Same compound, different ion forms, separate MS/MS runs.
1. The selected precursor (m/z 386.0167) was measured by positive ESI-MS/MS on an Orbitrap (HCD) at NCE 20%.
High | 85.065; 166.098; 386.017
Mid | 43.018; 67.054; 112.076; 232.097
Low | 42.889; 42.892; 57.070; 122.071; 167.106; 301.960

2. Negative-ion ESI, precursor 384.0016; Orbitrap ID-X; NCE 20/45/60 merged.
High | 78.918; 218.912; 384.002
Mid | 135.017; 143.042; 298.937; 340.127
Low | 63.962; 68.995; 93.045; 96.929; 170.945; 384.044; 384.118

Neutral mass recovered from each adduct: 385.0094 from 386.0167 as [M+H]+, 385.0089 from 384.0016 as [M-H]-.
FORMULA: C14H16BrN3O3S
FRAGMENTS: from the [M+H]+ precursor, 166.098 C8H12N3O+; 85.065 C5H9O+; 67.054 C5H7+; 57.070 C4H9+; 43.018 C2H3O+
SMILES: O=S(=O)(Nc1cnn(CC2CCCO2)c1)c1cccc(Br)c1
